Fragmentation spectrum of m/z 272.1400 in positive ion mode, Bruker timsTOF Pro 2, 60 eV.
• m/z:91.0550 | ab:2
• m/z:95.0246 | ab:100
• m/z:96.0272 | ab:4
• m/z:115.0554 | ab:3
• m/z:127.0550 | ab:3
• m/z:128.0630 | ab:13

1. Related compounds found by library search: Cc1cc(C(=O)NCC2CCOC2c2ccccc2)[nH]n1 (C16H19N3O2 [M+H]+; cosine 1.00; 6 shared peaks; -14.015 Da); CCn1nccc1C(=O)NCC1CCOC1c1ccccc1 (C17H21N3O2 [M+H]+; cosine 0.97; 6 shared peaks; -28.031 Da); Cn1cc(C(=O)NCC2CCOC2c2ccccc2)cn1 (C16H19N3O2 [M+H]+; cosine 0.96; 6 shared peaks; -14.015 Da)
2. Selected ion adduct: [M+H]+
3. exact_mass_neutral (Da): 271.1321
4. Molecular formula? C15H17N3O2
5. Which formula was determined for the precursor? C15H18N3O2+
6. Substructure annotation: amide, benzene ring, pyrazole
7. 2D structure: O=C(NCC1CCOC1c1ccccc1)c1cc[nH]n1
